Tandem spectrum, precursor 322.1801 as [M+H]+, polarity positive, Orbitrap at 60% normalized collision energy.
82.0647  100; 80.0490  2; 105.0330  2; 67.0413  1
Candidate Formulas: C21H23NO2 (-0.2 ppm), C8H22F3N7O3 (-2.5 ppm), C15H29Cl2N3 (-3.2 ppm), C18H24FNO3 (-3.7 ppm); 14 CHNOPSFCl formulas within 5 ppm
Formula: C21H23NO2
Class: Organic oxygen compounds / Organooxygen compounds
Name: 2-(6-phenacylpiperidin-2-yl)-1-phenylethanone
Smiles: O=C(CC1CCCC(CC(=O)c2ccccc2)N1)c1ccccc1
